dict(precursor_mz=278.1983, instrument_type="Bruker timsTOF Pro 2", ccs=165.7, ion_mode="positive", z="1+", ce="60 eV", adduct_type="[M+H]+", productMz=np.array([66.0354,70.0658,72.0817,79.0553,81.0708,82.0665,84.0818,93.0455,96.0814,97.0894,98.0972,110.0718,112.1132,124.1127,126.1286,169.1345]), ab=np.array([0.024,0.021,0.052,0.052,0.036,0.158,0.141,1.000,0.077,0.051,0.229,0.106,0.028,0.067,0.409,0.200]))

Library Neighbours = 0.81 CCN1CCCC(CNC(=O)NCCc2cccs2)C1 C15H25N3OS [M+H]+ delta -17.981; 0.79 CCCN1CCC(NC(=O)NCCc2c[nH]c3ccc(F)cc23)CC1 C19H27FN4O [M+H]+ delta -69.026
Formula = C14H23N5O
Diagnostic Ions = 84.0818 = tetrahydropyridinium (piperidine type)
Smiles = CCN1CCC(CNC(=O)NCc2cnccn2)CC1
Name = 3-[(1-ethylpiperidin-4-yl)methyl]-1-[(pyrazin-2-yl)methyl]urea
